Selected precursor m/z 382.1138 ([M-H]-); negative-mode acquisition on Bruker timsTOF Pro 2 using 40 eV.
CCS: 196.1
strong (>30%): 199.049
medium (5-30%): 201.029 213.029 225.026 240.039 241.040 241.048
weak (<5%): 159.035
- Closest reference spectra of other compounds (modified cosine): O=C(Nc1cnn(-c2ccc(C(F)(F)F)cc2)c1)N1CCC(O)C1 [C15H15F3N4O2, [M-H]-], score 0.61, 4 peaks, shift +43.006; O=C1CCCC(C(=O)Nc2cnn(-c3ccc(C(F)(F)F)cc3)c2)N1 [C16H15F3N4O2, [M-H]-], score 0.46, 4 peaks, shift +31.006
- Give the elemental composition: C16H16F3N5O3
- Can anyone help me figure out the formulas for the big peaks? 240.039 C10H5F3N3O-, 213.029 C9H4F3N2O-, 201.029 C8H4F3N2O-, 199.049 C9H6F3N2-
- Structural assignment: CC(=O)Nc1ccc(C(F)(F)F)cc1NC(=O)c1cn(C2CCOC2)nn1
